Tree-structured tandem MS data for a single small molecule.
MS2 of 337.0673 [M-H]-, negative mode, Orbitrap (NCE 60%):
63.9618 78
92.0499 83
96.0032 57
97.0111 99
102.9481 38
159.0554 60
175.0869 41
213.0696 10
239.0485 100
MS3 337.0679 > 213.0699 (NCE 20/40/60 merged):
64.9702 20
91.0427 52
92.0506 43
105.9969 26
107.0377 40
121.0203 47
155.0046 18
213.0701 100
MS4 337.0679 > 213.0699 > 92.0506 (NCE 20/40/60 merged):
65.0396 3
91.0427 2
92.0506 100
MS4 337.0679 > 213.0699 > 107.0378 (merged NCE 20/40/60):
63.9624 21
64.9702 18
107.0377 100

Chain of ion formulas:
C15H17N2O3S2- -(C6H4OS)-> C9H13N2O2S- -(C3H7NO2S)-> C6H6N-
Formula	C15H18N2O3S2
Smiles	O=S(=O)(NC(C)C)c1ccc(NC(=O)Cc2cccs2)cc1
